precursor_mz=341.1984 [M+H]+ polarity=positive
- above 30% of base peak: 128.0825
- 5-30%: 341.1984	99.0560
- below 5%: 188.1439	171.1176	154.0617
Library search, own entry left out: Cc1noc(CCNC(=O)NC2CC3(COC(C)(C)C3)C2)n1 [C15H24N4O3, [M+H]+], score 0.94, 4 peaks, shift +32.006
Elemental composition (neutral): C19H24N4O2
Substructures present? urea; benzene ring
Annotated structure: Cc1noc(CCNC(=O)NC2C3CCC2Cc2ccccc2C3)n1
Instrument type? Bruker timsTOF Pro 2
Collision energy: 20 eV
CCS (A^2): 187.4
